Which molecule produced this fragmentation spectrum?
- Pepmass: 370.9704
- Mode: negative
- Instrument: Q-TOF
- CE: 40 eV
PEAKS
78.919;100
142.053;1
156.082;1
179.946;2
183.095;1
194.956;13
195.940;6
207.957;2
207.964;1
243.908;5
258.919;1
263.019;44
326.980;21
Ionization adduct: [M-H]-. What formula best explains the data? C13H13BrN2O4S. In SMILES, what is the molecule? N#Cc1ccc(S(=O)(=O)N2CCCC(C(=O)O)C2)cc1Br. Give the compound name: 1-(3-bromo-4-cyanobenzenesulfonyl)piperidine-3-carboxylic acid.
